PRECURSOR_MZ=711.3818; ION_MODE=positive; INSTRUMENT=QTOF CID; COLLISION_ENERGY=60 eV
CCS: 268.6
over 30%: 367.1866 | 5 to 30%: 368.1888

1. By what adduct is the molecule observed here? [2M+Na]+
2. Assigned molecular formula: C17H24N6O2
